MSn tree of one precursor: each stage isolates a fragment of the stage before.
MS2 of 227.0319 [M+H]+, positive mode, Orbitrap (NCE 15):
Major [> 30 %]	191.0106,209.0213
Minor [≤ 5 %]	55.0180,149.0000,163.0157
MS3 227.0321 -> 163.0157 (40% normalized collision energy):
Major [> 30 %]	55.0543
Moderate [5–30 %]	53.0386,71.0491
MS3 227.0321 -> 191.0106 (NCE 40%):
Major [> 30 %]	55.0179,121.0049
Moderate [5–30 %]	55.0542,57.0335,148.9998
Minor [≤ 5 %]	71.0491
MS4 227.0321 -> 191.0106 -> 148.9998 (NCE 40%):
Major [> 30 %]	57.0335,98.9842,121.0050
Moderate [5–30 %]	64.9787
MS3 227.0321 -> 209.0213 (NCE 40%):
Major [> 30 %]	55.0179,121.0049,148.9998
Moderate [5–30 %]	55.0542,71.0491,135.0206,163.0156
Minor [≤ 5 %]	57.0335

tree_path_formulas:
C6H12O7P+ -(CH4O3)-> C5H8O4P+
C6H12O7P+ -(H4O2)-> C6H8O5P+ -(C2H2O)-> C4H6O4P+
C6H12O7P+ -(H2O)-> C6H10O6P+
Which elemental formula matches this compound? C6H11O7P. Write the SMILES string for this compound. C(C(CCC(=O)O)C(=O)O)P(=O)(O)O.
